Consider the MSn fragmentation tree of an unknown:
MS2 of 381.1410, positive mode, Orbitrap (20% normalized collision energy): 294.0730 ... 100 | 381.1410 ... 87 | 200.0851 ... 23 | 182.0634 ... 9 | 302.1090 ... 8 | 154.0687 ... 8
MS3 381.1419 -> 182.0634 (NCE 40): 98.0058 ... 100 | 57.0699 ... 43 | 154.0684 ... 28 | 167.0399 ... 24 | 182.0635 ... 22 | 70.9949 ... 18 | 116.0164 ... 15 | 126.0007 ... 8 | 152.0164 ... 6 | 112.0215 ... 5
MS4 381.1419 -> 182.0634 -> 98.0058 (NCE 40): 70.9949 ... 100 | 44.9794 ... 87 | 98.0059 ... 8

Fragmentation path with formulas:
C17H25N4O2S2+ -(C8H13N3OS)-> C9H12NOS+ -(C5H8O)-> C4H4NS+
- Which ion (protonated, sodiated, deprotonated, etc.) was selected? [M+H]+
- Which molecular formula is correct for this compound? C17H24N4O2S2
- Annotation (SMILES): c1(CC(=O)Nc2nc(CN3CCOCC3)cs2)csc(C(C)(C)C)n1
